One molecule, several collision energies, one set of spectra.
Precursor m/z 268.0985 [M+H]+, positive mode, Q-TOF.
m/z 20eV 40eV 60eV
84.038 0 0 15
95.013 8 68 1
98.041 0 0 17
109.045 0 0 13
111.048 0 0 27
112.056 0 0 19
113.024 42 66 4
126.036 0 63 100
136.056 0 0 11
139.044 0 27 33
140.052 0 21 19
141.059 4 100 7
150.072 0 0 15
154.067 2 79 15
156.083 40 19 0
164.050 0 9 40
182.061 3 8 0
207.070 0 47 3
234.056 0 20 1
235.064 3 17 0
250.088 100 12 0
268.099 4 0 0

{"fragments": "250.088 C13H13FNO3+, 235.064 C12H10FNO3+, 234.056 C12H9FNO3+, 207.070 C11H10FNO2+, 164.050 C9H7FNO+, 156.083 C8H11FNO+, 154.067 C8H9FNO+, 150.072 C9H9FN+", "formula": "C13H14FNO4", "name": "1-[(3-fluoro-4-methoxyphenyl)(methyl)carbamoyl]cyclopropane-1-carboxylic acid", "smiles": "COc1ccc(N(C)C(=O)C2(C(=O)O)CC2)cc1F"}
